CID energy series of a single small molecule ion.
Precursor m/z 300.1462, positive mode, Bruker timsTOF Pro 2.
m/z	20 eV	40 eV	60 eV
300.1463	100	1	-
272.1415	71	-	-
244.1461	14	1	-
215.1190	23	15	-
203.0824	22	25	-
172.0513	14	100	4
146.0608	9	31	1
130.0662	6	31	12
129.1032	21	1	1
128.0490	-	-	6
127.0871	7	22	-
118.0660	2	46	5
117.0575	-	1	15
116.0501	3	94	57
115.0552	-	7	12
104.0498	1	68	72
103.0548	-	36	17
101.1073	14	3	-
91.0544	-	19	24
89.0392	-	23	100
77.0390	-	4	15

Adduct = [M+H]+
Fragments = 172.0513 C9H6N3O+; 129.1032 C6H13N2O+; 127.0871 C6H11N2O+; 101.1073 C5H13N2+; 77.0390 C6H5+
Formula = C15H17N5O2
Smiles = CN1CCCN(C(=O)c2nn[nH]c2-c2ccccc2)CC1=O
